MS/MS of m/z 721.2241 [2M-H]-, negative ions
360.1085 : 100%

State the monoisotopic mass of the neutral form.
361.1159
Molecular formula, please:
C16H21F2NO4S
Which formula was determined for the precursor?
C32H41F4N2O8S2-
From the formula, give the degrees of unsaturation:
6
Instrument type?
Bruker timsTOF Pro 2
Which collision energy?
40 eV
CCS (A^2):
245.6
